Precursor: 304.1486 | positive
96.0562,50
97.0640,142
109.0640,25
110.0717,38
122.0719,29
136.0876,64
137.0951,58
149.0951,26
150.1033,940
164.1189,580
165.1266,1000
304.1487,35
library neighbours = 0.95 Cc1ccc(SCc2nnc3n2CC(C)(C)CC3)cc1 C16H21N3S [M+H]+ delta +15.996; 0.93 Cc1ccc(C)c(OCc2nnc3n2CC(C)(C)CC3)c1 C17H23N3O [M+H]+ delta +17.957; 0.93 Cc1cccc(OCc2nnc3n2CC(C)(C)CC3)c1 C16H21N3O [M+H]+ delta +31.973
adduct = [M+H]+
candidate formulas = C16H21N3OS (+2.6 ppm), C8H17F4N7O (-5.8 ppm), C9H18FN9S (+7.7 ppm), C9H22FN3O7 (-9.4 ppm); 29 CHNOPSFCl formulas within 10 ppm
formula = C16H21N3OS
precursor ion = C16H22N3OS+
smiles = COc1ccccc1SCc1nnc2n1CC(C)(C)CC2
name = 3-{[(2-methoxyphenyl)sulfanyl]methyl}-6,6-dimethyl-5H,6H,7H,8H-[1,2,4]triazolo[4,3-a]pyridine
instrument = Bruker timsTOF Pro 2
collision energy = 40 eV
ccs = 169.7
